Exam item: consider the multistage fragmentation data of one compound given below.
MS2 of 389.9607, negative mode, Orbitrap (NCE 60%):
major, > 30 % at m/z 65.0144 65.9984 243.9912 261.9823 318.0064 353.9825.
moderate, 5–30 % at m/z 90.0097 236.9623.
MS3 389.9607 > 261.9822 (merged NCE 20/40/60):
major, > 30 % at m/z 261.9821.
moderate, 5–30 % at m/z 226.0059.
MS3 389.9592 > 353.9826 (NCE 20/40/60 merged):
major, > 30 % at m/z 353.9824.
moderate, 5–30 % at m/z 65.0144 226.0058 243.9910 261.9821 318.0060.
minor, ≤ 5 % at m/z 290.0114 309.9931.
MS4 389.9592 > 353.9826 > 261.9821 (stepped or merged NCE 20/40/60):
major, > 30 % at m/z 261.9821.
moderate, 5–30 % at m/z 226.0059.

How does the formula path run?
C17H7Cl3N3O2- -(ClH)-> C17H6Cl2N3O2-
1. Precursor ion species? [M-H]-
2. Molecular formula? C17H8Cl3N3O2
3. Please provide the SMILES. N#CC(=C(O)c1ccc(Cl)cc1Cl)c1nc2cc(Cl)ccc2c(=O)[nH]1
4. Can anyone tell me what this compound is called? Ciliobrevin D
